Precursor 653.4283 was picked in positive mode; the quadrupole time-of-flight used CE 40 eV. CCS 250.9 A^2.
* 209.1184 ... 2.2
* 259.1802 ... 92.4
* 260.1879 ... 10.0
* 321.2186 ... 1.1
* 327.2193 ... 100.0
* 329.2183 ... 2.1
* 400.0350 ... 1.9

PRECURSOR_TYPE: [2M+H]+. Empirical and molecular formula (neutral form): C19H26N4O. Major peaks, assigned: 327.2193 C19H27N4O+, 259.1802 C16H23N2O+. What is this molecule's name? N-[3-(azepan-1-yl)phenyl]-4-(1H-imidazol-1-yl)butanamide. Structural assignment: O=C(CCCn1ccnc1)Nc1cccc(N2CCCCCC2)c1.
